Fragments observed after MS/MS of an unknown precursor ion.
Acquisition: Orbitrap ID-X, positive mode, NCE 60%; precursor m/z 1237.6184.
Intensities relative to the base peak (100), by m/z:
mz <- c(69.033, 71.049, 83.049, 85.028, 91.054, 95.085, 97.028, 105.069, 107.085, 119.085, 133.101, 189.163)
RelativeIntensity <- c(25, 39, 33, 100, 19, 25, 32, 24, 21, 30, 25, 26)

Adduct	[M+H]+
Neutral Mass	1236.6139
Precursor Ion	C59H97O27+
Fragments	97.028 C5H5O2+, 85.028 C4H5O2+, 83.049 C5H7O+, 71.049 C4H7O+, 69.033 C4H5O+
Formula	C59H96O27
Rdbe	12
Groups	ester, alcohol, glycoside
Smiles	C12=CCC3C4(C)CCC(OC5OCC(O)C(O)C5OC5OC(CO)C(O)C(O)C5O)C(C)(CO)C4CCC3(C)C1(C)CCC1(C(=O)OC3OC(COC4OC(COC5OC(C)C(O)C(O)C5O)C(O)C(O)C4O)C(O)C(O)C3O)CCC(C)(C)CC21
Name	Cauloside F
